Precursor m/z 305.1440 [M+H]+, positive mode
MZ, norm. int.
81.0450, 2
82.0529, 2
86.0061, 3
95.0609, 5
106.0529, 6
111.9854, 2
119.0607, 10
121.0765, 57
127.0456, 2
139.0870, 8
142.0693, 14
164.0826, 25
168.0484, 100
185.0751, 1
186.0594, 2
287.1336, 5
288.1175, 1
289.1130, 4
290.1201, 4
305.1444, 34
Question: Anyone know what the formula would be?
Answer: C15H20N4OS
Question: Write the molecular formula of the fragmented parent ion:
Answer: C15H21N4OS+
Question: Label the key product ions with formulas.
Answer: 168.0484 C8H10NOS+; 164.0826 C8H10N3O+; 142.0693 C7H12NS+; 121.0765 C7H9N2+; 119.0607 C7H7N2+
Question: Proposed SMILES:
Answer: CC(C)(C)c1nc(C(=O)NC2CCc3nccn3C2)cs1
Question: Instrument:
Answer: Bruker timsTOF Pro 2
Question: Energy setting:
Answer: 40 eV
Question: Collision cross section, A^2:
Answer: 179.4
